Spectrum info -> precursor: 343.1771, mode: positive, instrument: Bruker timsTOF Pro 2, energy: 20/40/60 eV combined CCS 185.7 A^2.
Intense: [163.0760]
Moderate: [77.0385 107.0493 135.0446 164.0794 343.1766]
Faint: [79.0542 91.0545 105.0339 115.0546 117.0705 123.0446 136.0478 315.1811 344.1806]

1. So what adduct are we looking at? [M+H]+
2. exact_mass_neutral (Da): 342.1692
3. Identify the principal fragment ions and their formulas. 163.0760 C10H11O2+, 135.0446 C8H7O2+, 107.0493 C7H7O+, 79.0542 C6H7+, 77.0385 C6H5+
4. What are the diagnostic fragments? 91.0545 = benzyl/tropylium, 77.0385 = phenyl
5. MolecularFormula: C18H22N4O3
6. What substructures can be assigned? lactam; tertiary amine; benzene ring; piperazine; pyrazole
7. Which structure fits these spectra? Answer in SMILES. Cn1cc(N2CCN(Cc3cccc4c3OCCCO4)CC2=O)cn1
